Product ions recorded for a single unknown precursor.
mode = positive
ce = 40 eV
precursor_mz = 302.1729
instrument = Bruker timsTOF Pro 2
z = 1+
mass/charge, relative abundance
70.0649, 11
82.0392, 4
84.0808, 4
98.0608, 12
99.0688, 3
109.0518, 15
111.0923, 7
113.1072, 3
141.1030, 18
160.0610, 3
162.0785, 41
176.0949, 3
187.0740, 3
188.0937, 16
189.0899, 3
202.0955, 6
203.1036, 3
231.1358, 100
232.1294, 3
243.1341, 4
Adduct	[M+H]+
Formula	C14H19N7O
Smiles	CN1CCC(N2CCN(c3cncc4ncnn34)CC2)C1=O
